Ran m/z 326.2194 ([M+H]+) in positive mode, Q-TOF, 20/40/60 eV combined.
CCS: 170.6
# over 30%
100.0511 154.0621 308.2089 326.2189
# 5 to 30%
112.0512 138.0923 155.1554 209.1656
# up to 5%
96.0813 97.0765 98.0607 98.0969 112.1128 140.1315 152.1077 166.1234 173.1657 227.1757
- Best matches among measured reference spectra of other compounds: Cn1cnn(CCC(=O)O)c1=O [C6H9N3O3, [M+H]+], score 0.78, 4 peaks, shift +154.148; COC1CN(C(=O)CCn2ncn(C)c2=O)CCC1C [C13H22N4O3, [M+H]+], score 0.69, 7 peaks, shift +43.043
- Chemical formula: C15H27N5O3
- Peak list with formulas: 308.2089 C15H26N5O2+, 209.1656 C12H21N2O+, 155.1554 C9H19N2+, 154.0621 C6H8N3O2+, 138.0923 C8H12NO+, 112.1128 C7H14N+, 112.0512 C4H6N3O+, 100.0511 C3H6N3O+
- SMILES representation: N1(C(=O)CCn2ncn(C)c2=O)CCN(CC(C)(C)O)CC1C
